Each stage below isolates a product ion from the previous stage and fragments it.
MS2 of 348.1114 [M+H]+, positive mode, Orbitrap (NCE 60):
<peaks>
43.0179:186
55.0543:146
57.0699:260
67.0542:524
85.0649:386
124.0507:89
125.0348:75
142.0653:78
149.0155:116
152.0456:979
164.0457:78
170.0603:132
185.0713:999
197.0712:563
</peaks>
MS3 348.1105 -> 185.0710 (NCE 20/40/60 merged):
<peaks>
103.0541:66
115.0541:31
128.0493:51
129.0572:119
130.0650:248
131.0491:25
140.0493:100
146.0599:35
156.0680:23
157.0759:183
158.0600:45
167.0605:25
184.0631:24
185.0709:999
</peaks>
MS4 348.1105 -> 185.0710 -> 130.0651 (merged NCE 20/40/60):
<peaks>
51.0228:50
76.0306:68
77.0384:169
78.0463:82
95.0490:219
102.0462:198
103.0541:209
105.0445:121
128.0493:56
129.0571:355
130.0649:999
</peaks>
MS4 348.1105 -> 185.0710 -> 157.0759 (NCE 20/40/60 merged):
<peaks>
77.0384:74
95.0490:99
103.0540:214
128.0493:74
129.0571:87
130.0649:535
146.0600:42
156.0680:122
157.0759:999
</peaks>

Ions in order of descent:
C17H19ClN3O3+ -(C6H10ClNO2)-> C11H9N2O+ -(C2HNO)-> C9H8N+
C17H19ClN3O3+ -(C6H10ClNO2)-> C11H9N2O+ -(CO)-> C10H9N2+
Formula	C17H18ClN3O3
Smiles	O=C1NC2=C(C(=O)N(CC3CCCO3)C2)C(c2ccccc2Cl)N1
